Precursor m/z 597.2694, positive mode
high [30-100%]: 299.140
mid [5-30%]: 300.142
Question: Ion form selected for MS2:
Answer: [2M+H]+
Question: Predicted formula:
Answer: C17H18N2O3
Question: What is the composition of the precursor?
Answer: C34H37N4O6+
Question: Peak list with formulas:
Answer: 299.140 C17H19N2O3+
Question: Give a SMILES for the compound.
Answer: O=C(NCc1ccc(O)nc1)c1ccc2c(c1O)CCCC2
Question: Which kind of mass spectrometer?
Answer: Bruker timsTOF Pro 2
Question: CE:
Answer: 20 eV
Question: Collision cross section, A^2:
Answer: 254.4
